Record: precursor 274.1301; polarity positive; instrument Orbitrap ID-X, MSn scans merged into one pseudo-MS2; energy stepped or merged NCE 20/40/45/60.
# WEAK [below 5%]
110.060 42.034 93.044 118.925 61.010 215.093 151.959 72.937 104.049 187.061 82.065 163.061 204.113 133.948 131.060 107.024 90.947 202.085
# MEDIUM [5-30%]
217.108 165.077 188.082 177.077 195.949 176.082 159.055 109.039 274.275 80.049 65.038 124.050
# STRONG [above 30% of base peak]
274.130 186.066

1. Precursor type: [M+H]+
2. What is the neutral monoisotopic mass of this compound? 273.1226
3. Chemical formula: C13H15N5O2
4. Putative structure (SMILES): Cc1noc2ncnc(N3CCC4(CNC(=O)C4)C3)c12
